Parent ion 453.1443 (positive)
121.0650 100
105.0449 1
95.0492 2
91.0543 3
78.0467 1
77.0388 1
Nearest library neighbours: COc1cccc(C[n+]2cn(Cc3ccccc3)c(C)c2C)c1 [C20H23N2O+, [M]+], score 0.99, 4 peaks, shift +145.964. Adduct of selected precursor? [M+H]+. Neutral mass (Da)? 452.1364. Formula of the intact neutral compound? C22H21ClN6O3. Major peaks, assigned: 121.0650 C8H9O+, 91.0543 C7H7+. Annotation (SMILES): c1cc(Cn2nc3[nH]c(=O)n(C)c(=O)c3c2-c2ccnc(NC3CC3)c2Cl)ccc1OC. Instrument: Orbitrap ID-X. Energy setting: NCE 60.
